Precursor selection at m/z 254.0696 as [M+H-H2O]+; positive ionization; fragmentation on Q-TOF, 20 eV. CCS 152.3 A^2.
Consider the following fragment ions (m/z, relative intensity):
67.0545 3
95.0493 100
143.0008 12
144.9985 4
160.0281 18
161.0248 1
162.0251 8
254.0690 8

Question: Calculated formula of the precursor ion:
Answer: C11H13ClN3O2+
Question: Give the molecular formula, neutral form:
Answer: C11H14ClN3O3
Question: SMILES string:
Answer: Cn1cc(Cl)c(C(=O)NC2CCCC2C(=O)O)n1
Question: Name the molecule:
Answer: (1S,2R)-2-(4-chloro-1-methyl-1H-pyrazole-3-amido)cyclopentane-1-carboxylic acid
